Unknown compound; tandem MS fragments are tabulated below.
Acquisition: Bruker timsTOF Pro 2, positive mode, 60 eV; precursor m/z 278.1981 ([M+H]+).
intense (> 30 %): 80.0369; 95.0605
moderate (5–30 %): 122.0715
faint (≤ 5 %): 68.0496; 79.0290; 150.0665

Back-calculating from [M+H]+, 278.1981 - 1.0073 yields a neutral mass of 277.1908 Da.
My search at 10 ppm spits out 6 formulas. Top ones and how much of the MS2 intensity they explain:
C14H23N5O +2.0 ppm, 100%
C11H24FN5O2 -2.1 ppm, 1%
C14H31NS2 +3.7 ppm, 0%
C12H28N3O2P -3.9 ppm, 37%
C13H27NO5 +6.9 ppm, 0%
Consensus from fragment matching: C14H23N5O (+2.0 ppm error, RDBE 6).
How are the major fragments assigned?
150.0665 C7H8N3O+, loss of C7H16N2
122.0715 C6H8N3+, loss of C8H16N2O
95.0605 C5H7N2+, loss of C9H17N3O
80.0369 C4H4N2+, loss of C10H20N3O
Structural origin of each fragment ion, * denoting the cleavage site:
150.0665 *C(=O)c1cnc(N(C)C)cn1
122.0715 *c1cnc(N(C)C)cn1
80.0369 *c1cnc(*)cn1
Structure: n1cc(N(C)C)ncc1C(=O)N1CCCC(N(C)C)C1 (C14H23N5O).
This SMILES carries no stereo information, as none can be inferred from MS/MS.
